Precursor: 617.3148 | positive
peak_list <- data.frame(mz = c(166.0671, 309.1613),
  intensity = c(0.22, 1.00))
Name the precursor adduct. [2M+H]+
Molecular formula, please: C16H21FN2O3
MS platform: Bruker timsTOF Pro 2
Collision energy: 20 eV
Collision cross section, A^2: 236.5
